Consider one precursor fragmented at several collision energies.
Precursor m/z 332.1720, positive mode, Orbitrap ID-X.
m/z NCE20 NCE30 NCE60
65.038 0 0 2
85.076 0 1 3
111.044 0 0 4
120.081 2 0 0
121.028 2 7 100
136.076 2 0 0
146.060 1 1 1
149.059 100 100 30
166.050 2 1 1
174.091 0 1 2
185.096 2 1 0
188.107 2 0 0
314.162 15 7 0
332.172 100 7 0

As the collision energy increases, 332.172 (C16H22N5O3+) gives way to 121.028 (C7H5O2+) as the dominant ion.
ADDUCT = [M+H]+
FRAGMENTS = 314.162 C16H20N5O2+; 149.059 C9H9O2+; 121.028 C7H5O2+
FORMULA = C16H21N5O3
SMILES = C(NC(=O)c1ccc(OCC)cc1)c1nc(OC)nc(N(C)C)n1
